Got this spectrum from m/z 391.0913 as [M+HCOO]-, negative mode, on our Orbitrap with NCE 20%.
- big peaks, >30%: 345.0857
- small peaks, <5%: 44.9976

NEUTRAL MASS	346.0929
FORMULA	C18H13F3N2O2
FRAGMENTS	345.0857 C18H12F3N2O2-
SMILES	O=C(NCc1ccc(-c2ccco2)nc1)c1cccc(C(F)(F)F)c1
